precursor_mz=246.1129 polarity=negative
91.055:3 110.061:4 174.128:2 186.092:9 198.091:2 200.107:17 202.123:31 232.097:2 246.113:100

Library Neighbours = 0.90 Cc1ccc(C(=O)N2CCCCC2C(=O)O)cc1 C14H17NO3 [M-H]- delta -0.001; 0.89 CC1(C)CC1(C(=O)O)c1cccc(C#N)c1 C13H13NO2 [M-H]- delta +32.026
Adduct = [M-H]-
Neutral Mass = 247.1208
Candidate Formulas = C9H17F4NO2 (+2.6 ppm), C14H17NO3 (-2.7 ppm), C7H14FN7O2 (+3.5 ppm); 6 CHNOPSFCl formulas within 5 ppm
Formula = C14H17NO3
Fragments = 202.123 C13H16NO-; 200.107 C13H14NO-; 186.092 C12H12NO-; 110.061 C6H8NO-; 91.055 C7H7-
Smiles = Cc1ccccc1C(=O)N1CCCCC1C(=O)O
Name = 1-(2-METHYLBENZOYL)PIPERIDINE-2-CARBOXYLIC ACID
Instrument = Orbitrap ID-X
Collision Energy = NCE 20%
